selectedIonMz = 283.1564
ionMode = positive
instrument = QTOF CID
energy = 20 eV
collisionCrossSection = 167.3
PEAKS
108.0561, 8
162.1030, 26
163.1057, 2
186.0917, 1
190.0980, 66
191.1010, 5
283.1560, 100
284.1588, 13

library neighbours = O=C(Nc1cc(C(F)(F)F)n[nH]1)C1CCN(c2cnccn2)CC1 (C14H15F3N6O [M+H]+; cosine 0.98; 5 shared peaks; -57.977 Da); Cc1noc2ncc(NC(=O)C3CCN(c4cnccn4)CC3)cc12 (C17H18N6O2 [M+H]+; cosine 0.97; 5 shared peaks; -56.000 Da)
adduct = [M+H]+
formula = C16H18N4O
precursor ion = C16H19N4O+
fragments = 190.0980 C10H12N3O+; 162.1030 C9H12N3+; 108.0561 C5H6N3+
groups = amide; benzene ring; piperidine
smiles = O=C(Nc1ccccc1)C1CCN(c2cnccn2)CC1
